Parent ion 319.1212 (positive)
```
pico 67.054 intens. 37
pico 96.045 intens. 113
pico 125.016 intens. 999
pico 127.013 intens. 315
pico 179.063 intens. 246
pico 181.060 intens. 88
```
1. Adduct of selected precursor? [M+H]+
2. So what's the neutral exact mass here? 318.1135
3. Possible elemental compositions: C17H19ClN2O2 (+1.3 ppm), C16H19N2O3P (+1.9 ppm), C14H23ClN2O2S (-9.3 ppm); 60 CHNOPSFCl formulas within 10 ppm
4. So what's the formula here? C17H19ClN2O2
5. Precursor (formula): C17H20ClN2O2+
6. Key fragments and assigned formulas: 179.063 C11H12Cl+, 125.016 C7H6Cl+, 96.045 C5H6NO+
7. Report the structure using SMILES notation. Cc1cc(CNC(=O)C2(c3ccc(Cl)cc3)CCCC2)on1
8. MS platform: Bruker timsTOF Pro 2
9. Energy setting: 40 eV
10. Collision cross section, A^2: 177.2
